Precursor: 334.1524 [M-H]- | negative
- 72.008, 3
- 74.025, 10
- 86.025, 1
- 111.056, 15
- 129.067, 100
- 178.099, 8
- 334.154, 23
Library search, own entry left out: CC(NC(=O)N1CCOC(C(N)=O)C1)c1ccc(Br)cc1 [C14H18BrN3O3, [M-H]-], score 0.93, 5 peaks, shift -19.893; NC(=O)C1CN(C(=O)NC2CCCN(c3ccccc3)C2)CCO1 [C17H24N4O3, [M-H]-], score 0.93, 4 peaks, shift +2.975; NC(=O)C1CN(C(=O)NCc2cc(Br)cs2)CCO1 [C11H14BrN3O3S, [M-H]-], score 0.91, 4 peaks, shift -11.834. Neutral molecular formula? C15H21N5O4. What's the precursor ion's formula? C15H20N5O4-. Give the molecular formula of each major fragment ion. 129.067 C5H9N2O2-, 111.056 C5H7N2O-, 74.025 C2H4NO2-. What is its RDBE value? 8. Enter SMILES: C1(C(N)=O)CN(C(=O)Nc2ccc(N3CCOCC3)nc2)CCO1. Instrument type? Bruker timsTOF Pro 2. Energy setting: stepped 20/40/60 eV. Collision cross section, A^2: 186.3.
